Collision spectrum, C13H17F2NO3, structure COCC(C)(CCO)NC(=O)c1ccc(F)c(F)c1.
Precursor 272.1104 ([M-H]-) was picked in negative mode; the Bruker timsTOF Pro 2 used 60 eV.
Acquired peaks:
136.0194 (int. 78) / 113.0215 (int. 495) "C6H3F2-" / 93.0138 (int. 999) "C6H2F-" / 73.0086 (int. 57) "C6H-"
Ion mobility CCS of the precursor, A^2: 169.7
